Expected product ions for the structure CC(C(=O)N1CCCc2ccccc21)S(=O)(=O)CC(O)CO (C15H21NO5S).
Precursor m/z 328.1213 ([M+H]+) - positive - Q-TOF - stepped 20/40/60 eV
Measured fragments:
mass, RA, ion
102.985, 2, C3H3O2S+
104.050, 2, C7H6N+
106.066, 30, C7H8N+
115.054, 3, C9H7+
117.063, 11, 
120.996, 8, C3H5O3S+
132.081, 46, C9H10N+
133.089, 26, C9H11N+
134.097, 62, C9H12N+
160.077, 32, C10H10NO+
160.112, 4, C11H14N+
170.097, 2, C12H12N+
172.112, 4, C12H14N+
173.084, 3, C11H11NO+
188.108, 47, C12H14NO+
189.115, 100, C12H15NO+
254.085, 2, C12H16NO3S+
310.111, 25, C15H20NO4S+
328.122, 66, C15H22NO5S+
CCS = 169.5
